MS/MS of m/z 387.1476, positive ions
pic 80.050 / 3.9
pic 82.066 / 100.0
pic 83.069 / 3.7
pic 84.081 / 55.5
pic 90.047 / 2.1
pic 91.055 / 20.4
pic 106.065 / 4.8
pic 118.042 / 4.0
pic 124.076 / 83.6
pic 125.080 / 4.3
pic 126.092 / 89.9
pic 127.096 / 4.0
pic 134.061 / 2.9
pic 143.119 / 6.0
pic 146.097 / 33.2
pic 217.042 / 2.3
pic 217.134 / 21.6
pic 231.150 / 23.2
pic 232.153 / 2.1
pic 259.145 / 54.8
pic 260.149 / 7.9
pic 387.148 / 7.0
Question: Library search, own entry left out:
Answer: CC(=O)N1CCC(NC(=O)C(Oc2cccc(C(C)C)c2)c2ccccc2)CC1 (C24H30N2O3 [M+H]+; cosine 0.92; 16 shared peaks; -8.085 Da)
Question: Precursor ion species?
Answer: [M+H]+
Question: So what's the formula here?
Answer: C21H23ClN2O3
Question: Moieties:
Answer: amide; benzene ring; piperidine; aryl chloride
Question: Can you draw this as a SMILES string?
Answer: CC(=O)N1CCC(NC(=O)C(Oc2ccc(Cl)cc2)c2ccccc2)CC1
Question: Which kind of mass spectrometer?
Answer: Bruker timsTOF Pro 2
Question: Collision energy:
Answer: stepped 20/40/60 eV
Question: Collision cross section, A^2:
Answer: 194.1
